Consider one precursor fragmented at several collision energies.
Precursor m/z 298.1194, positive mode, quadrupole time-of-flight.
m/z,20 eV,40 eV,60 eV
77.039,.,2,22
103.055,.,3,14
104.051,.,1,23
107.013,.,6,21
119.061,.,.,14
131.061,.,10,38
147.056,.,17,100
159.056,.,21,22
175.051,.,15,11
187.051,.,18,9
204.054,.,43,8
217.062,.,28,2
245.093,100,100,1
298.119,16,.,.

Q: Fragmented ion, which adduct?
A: [M+H]+
Q: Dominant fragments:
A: 245.093 C13H13N2O3+, 217.062 C11H9N2O3+, 187.051 C10H7N2O2+, 175.051 C9H7N2O2+, 159.056 C9H7N2O+, 107.013 C6H3O2+, 103.055 C8H7+, 77.039 C6H5+
Q: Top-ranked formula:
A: C16H15N3O3
Q: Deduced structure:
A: N#CCCn1nc(-c2ccc3c(c2)OCCCO3)ccc1=O
